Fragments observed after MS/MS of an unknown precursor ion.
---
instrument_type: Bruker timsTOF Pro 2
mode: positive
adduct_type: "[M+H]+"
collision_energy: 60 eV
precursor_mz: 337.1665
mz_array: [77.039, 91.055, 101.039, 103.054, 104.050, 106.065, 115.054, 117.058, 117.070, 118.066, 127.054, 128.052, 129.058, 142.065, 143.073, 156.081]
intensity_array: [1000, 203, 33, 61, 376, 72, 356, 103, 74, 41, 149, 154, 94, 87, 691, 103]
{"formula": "C19H20N4O2", "smiles": "COC(=O)Cc1cccc(NC(C)c2cn(-c3ccccc3)nn2)c1"}
